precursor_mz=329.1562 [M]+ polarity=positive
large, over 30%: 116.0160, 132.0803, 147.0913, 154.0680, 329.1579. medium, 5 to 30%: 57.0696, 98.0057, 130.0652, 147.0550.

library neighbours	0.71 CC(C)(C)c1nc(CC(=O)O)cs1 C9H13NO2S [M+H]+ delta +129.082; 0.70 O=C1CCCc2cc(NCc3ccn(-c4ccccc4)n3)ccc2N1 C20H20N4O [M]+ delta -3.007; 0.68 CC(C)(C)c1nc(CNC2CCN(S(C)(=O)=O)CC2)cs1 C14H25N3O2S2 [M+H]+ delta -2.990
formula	C18H23N3OS
fragments	154.0680 C8H12NS+, 147.0913 C9H11N2+, 147.0550 C8H7N2O+, 132.0803 C9H10N+, 130.0652 C9H8N+, 98.0057 C4H4NS+, 57.0696 C4H9+
diagnostic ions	57.0696 = butyl cation
groups	lactam, aniline nitrogen, benzene ring, thiazole
smiles	CC(C)(C)c1nc(CNc2ccc3c(c2)CCCC(=O)N3)cs1
instrument	Orbitrap ID-X
collision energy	stepped or merged NCE 20/45/60
